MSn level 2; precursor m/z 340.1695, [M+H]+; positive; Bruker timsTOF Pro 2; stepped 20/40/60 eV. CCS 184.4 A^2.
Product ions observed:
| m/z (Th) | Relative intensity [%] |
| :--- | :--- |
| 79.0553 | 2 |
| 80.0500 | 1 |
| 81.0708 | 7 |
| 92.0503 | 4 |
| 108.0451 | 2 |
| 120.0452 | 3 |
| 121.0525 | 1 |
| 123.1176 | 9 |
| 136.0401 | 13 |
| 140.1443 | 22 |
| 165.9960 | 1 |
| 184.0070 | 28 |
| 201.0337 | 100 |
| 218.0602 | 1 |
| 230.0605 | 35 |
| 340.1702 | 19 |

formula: C16H25N3O3S
smiles: C1(C(C)C)N(C(=O)c2[nH]c(C)c(S(N)(=O)=O)c2C)CC12CCC2
